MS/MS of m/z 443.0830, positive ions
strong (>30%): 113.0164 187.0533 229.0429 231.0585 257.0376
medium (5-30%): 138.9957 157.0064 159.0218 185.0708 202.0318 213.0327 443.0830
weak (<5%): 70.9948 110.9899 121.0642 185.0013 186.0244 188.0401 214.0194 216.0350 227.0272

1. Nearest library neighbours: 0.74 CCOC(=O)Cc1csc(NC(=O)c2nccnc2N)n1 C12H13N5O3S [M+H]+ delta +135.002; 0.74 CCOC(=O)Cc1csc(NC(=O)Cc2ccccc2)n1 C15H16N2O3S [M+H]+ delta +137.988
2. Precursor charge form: [M+H]+
3. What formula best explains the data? C20H18N4O4S2
4. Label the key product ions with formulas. 231.0585 C12H11N2OS+, 229.0429 C12H9N2OS+, 113.0164 C4H5N2S+
5. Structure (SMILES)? CCOC(=O)Cc1csc(NC(=O)c2sc3nc4ccc(OC)cc4cc3c2N)n1
6. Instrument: Orbitrap ID-X
7. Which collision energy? merged NCE 20/30/60
